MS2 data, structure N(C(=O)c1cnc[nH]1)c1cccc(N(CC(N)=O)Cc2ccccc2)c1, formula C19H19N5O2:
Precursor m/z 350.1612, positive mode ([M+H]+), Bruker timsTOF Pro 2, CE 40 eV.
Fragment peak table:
211.1239 100
91.0555 51
95.0252 25
121.0776 11
215.0938 9
133.0771 6
194.0971 3
287.1291 3
